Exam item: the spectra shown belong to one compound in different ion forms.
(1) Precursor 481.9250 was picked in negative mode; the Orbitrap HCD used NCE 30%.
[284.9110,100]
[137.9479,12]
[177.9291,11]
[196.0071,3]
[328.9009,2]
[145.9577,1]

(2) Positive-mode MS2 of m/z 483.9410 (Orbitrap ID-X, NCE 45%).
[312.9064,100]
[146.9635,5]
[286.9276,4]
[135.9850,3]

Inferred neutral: 482.9323 from 481.9250 as [M-H]-, 482.9337 from 483.9410 as [M+H]+
{"formula": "C18H11Cl2N3O3S3", "fragments": "from the [M+H]+ precursor, 312.9064 C11H3Cl2N2OS2+; 286.9276 C10H5Cl2N2S2+", "smiles": "CS(=O)(=O)c1ccc(NC(=O)c2cc(C#N)c(Sc3c(Cl)cncc3Cl)s2)cc1"}
